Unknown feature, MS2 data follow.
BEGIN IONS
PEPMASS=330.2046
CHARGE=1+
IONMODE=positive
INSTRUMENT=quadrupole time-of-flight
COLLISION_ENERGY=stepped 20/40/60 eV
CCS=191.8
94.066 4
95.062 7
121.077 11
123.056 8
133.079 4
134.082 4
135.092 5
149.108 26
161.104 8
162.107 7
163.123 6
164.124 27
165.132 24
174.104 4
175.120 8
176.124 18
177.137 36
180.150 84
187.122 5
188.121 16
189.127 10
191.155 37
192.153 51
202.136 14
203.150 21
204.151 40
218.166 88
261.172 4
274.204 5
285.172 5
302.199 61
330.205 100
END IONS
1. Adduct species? [M+H]+
2. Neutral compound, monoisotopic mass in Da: 329.1964
3. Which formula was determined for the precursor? C16H24N7O+
4. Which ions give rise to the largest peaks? 218.166 C13H20N3+; 204.151 C12H18N3+; 180.150 C10H18N3+
5. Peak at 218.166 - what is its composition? C13H20N3+
6. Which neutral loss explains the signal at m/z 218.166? C3H4N4O
7. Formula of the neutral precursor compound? C16H23N7O
8. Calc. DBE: 9
9. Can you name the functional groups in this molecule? amide, aniline nitrogen, pyrimidine
10. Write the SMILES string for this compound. CC(C)c1cc(N2CC(n3cc(C(N)=O)nn3)C2)nc(C(C)C)n1
